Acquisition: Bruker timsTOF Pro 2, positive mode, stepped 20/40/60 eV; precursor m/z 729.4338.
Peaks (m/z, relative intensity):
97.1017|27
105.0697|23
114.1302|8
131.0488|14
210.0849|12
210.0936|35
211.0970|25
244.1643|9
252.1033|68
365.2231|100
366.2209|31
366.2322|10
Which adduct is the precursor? [2M+H]+. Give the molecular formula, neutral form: C23H28N2O2. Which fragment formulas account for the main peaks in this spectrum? 365.2231 C23H29N2O2+; 252.1033 C16H14NO2+; 131.0488 C9H7O+; 105.0697 C8H9+; 97.1017 C7H13+. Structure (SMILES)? c1ccc(C(=O)NC(CC(=O)NC2CCCCCC2)c2ccccc2)cc1.
